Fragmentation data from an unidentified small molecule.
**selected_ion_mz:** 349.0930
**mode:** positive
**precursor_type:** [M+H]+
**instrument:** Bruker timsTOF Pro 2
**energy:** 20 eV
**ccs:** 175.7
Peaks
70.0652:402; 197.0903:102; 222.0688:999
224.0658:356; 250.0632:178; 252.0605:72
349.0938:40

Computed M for [M+H]+: 349.0930 - 1.0073 = 348.0857
107 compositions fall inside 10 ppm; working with C15H16ClF3N2O2 (+1.4 ppm; RDBE 7).
Proposed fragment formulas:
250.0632 C13H13ClNO2+, loss of C2H4F3N
70.0652 C4H8N+, loss of C11H9ClF3NO2; pyrrolinium (proline/pyrrolidine immonium)
Cleavage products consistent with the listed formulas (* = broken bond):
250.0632 *C(=O)C1CCCN1C(=O)Cc1cccc(Cl)c1
70.0652 *C1CCCN1*
Annotation: O=C(NCC(F)(F)F)C1CCCN1C(=O)Cc1cccc(Cl)c1, C15H16ClF3N2O2
